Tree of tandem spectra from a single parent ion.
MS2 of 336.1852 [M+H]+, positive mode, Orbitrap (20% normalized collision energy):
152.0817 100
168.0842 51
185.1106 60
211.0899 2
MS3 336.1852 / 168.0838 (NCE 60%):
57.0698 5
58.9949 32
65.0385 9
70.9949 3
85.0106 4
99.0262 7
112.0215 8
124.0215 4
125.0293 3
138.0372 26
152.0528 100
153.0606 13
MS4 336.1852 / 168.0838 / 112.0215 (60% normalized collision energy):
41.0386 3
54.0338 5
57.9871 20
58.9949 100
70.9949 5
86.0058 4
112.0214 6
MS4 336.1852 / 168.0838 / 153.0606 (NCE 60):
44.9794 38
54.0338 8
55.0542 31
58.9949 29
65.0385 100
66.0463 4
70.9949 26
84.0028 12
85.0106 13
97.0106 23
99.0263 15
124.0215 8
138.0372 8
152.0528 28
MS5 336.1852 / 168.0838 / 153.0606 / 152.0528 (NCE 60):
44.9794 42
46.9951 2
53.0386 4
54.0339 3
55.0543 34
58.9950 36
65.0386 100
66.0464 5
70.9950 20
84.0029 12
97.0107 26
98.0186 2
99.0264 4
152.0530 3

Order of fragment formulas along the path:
C16H26N5OS+, minus C7H12N4O gives C9H14NS+, minus C4H8 gives C5H6NS+
C16H26N5OS+, minus C7H12N4O gives C9H14NS+, minus CH3 gives C8H11NS+, minus H gives C8H10NS+
{"formula": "C16H25N5OS", "smiles": "N(C(=O)NC(C)c1nc(C(C)(C)C)cs1)c1cc(CC)nn1C"}
